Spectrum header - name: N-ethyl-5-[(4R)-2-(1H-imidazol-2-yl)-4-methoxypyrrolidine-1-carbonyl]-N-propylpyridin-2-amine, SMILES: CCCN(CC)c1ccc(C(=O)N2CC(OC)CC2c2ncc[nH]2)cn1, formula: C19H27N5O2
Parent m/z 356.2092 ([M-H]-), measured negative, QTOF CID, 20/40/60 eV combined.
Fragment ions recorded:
-----
pic 324.1846 / 1.000 C18H22N5O-
pic 105.0446 / 0.249 C6H5N2-
pic 188.1194 / 0.088 C11H14N3-
-----
Ion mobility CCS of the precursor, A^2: 197.2
